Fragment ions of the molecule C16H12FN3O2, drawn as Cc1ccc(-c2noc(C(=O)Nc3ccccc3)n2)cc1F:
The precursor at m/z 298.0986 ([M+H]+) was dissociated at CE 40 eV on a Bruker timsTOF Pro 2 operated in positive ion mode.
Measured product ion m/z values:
151.0670:999[C8H8FN2+] 109.0452:937[C7H6F+] 92.0497:412[C6H6N+] 77.0393:394 120.0447:186[C7H6NO+] 177.0464:167[C9H6FN2O+] 149.0515:151[C8H6FN2+] 124.0560:143 83.0298:115 136.0439:56[C7H5FN2+] 97.0452:40[C6H6F+] 137.0516:33[C7H6FN2+]
